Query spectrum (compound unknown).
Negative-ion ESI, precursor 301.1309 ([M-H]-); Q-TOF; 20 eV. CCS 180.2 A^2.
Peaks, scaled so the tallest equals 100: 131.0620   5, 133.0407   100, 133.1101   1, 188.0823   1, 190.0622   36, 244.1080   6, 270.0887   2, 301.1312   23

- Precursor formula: C15H17N4O3-
- Deduce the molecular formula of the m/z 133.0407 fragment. C7H5N2O-
- Formula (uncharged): C15H18N4O3
- Identify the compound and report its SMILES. c1(NC(=O)c2cc(C(C)C)no2)cccc(NC(=O)NC)c1
